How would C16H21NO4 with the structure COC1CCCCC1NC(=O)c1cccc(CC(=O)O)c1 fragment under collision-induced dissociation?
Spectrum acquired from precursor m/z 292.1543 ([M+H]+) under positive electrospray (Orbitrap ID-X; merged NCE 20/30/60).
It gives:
strong (>30%): 79.0539 163.0388 260.1279
medium (5-30%): 81.0697 89.0382 107.0487 180.0655 292.1542
